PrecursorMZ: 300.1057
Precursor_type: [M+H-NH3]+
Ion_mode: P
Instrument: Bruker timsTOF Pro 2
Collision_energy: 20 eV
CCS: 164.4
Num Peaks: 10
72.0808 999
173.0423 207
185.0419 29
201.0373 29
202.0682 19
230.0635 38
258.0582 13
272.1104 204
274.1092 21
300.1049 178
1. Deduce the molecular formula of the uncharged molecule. C17H20N2O2S
2. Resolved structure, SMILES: CC(C)N(CC(N)=O)C(=O)CSc1ccc2ccccc2c1
